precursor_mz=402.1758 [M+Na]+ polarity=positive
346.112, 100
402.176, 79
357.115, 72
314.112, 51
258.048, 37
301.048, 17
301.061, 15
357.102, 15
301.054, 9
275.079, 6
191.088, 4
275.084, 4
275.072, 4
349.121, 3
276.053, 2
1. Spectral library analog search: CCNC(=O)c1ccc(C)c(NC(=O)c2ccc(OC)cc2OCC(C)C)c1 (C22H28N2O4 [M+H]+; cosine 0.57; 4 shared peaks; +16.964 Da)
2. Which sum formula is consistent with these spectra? C17H25N5O5
3. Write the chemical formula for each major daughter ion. 357.115 C15H18N4NaO5+; 346.112 C13H17N5NaO5+; 314.112 C14H17N3NaO4+
4. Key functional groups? amide, imide, urea, carbamate
5. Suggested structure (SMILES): O=c1cc2c(nn1CC(=O)NC(=O)NCC)CCN(C(=O)OC(C)(C)C)C2
6. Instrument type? Bruker timsTOF Pro 2
7. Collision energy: 20 eV
8. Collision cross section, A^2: 206.0
